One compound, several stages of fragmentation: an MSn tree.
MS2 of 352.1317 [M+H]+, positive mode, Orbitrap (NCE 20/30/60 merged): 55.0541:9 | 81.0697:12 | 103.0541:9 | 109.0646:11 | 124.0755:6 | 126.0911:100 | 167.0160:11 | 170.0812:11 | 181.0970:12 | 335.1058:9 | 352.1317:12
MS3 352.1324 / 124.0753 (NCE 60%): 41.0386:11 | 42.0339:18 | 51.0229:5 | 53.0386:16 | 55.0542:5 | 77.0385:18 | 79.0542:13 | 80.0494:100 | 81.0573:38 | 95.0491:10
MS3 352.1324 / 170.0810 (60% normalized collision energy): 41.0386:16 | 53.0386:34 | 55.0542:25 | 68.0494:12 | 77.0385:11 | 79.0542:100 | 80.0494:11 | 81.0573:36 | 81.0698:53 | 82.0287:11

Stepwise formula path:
C16H22N3O4S+, minus C9H12N2O3S gives C7H10NO+
FORMULA	C16H21N3O4S
SMILES	CCC1=C(C)CN(C(=O)NCCc2ccc(S(N)(=O)=O)cc2)C1=O
